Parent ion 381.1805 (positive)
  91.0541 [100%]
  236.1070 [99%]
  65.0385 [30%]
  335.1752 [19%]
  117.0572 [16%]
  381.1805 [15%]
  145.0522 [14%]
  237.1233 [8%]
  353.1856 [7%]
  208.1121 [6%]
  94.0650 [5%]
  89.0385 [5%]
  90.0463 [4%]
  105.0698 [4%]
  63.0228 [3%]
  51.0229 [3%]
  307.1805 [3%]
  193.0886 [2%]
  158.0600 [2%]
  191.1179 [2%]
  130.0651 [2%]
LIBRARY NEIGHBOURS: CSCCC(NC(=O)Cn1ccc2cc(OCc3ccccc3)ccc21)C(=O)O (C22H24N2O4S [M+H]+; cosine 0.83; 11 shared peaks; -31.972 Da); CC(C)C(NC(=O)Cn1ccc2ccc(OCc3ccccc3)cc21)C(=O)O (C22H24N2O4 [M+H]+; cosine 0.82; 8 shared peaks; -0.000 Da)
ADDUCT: [M+H]+
FORMULA: C22H24N2O4
GROUPS: carboxylic acid, amide, benzene ring, indole
SMILES: CC(C)C(NC(=O)Cn1ccc2cc(OCc3ccccc3)ccc21)C(=O)O
INSTRUMENT: Orbitrap ID-X, MSn scans merged into one pseudo-MS2
COLLISION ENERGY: NCE 20/30/40/60 merged
